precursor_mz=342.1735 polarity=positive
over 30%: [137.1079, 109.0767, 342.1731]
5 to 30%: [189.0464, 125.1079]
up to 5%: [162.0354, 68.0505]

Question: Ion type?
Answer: [M+H]+
Question: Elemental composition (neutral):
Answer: C18H20FN5O
Question: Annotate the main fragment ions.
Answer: 189.0464 C10H6FN2O+; 137.1079 C8H13N2+; 125.1079 C7H13N2+
Question: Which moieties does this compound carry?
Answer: amide, benzene ring, pyrazole, aryl fluoride
Question: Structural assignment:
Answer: CCn1nc(C)c(CNC(=O)c2c[nH]nc2-c2ccccc2F)c1C
Question: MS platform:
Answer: Bruker timsTOF Pro 2
Question: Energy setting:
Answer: 20/40/60 eV combined
Question: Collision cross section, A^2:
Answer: 181.6
